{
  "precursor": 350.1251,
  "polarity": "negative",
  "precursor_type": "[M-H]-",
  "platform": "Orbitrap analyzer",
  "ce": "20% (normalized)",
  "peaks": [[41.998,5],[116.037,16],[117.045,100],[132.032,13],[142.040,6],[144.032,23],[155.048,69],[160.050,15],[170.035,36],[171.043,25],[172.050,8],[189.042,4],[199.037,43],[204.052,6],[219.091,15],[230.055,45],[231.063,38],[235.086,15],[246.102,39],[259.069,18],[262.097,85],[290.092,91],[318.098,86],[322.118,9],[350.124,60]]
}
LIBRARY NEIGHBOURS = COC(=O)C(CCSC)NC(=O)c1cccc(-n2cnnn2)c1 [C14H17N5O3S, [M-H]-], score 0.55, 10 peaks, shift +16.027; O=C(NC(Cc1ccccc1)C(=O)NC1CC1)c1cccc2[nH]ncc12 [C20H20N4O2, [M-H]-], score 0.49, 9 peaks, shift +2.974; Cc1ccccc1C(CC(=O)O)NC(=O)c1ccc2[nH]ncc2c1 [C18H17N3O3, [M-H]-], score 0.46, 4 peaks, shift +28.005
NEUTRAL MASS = 351.1331
FORMULA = C18H17N5O3
FRAGMENTS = 318.098 C17H12N5O2-; 259.069 C11H9N5O3-; 41.998 CNO-
NEUTRAL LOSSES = CH4O (methanol) to 318.098
SMILES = COC(=O)C(Cc1ccccc1)NC(=O)c1cccc(-n2cnnn2)c1
